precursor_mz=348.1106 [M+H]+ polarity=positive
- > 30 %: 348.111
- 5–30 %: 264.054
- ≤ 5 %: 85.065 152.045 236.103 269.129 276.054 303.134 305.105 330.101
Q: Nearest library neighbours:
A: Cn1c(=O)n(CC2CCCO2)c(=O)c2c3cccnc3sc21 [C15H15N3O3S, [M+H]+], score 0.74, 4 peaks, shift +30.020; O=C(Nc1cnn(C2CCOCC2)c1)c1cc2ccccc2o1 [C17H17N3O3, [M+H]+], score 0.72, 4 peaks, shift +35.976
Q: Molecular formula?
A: C17H18ClN3O3
Q: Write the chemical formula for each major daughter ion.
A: 276.054 C13H11ClN3O2+; 264.054 C12H11ClN3O2+; 236.103 C11H14N3O3+; 152.045 C6H6N3O2+
Q: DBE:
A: 10
Q: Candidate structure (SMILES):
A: O=C1NC2=C(C(=O)N(CC3CCCO3)C2)C(c2ccccc2Cl)N1
Q: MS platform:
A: Orbitrap ID-X
Q: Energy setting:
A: NCE 20%
